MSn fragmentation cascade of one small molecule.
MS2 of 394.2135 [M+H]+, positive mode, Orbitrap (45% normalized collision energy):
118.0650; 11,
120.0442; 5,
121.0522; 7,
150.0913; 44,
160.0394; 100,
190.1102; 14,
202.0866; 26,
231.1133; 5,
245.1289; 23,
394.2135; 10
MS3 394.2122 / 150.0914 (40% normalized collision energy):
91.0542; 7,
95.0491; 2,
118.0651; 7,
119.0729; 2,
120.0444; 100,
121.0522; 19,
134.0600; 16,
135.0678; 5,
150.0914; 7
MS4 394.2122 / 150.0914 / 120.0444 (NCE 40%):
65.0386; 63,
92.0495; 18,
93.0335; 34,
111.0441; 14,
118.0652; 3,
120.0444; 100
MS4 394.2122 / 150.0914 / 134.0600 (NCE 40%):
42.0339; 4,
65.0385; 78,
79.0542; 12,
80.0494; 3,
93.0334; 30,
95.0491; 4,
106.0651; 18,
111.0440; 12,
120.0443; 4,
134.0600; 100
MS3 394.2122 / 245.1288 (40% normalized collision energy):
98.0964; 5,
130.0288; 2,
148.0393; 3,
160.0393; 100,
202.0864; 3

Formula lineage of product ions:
C23H28N3O3+, minus C14H16N2O2 gives C9H12NO+, minus C2H6 gives C7H6NO+
C23H28N3O3+, minus C14H16N2O2 gives C9H12NO+, minus CH4 gives C8H8NO+
C23H28N3O3+, minus C9H11NO gives C14H17N2O2+
Elemental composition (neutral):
C23H27N3O3
What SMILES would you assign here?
COc1ccccc1N1CCN(CCCCN2C(=O)c3ccccc3C2=O)CC1
